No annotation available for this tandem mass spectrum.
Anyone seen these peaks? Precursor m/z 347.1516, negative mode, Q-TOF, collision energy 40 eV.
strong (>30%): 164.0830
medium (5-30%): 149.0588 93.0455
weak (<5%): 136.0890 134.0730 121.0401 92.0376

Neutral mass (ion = [M-H]-): 347.1516 + 1.0073 = 348.1589 Da.
My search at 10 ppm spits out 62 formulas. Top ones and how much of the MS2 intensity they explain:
C20H20N4O2 +0.7 ppm, 100%
C13H20N10S -1.3 ppm, 100%
C15H21ClN8 +3.2 ppm, 100%
Fragment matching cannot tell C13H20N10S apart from C20H20N4O2; the correct formula is C20H20N4O2 (+0.7 ppm, RDBE 13).
So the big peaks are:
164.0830 C8H10N3O-, loss of C12H9NO
93.0455 C5H5N2-, loss of C15H14N2O2
So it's CN(C)C(=O)c1cc(NC(=O)NCc2ccc3ccccc3c2)ccn1, which fits C20H20N4O2.
